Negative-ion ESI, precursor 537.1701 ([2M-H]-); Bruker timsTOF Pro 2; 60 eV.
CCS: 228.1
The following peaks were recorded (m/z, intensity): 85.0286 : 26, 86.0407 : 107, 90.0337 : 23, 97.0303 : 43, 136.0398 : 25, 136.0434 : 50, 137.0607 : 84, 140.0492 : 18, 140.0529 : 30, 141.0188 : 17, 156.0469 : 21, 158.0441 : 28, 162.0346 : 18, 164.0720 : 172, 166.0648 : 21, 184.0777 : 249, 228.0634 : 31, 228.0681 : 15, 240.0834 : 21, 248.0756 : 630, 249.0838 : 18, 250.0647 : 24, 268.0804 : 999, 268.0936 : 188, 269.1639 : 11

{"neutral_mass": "269.0875", "precursor_ion": "C20H27F6N2O8-", "fragments": "268.0804 C10H13F3NO4-, 184.0777 C9H11FNO2-, 164.0720 C9H10NO2-, 137.0607 C8H9O2-, 86.0407 C4H5FN-", "formula": "C10H14F3NO4", "rdbe": "3", "groups": "carboxylic acid, amide, trifluoromethyl", "smiles": "O=C(O)C1CCC(C(=O)NCCCC(F)(F)F)O1", "name": "5-[(4,4,4-trifluorobutyl)carbamoyl]oxolane-2-carboxylic acid"}
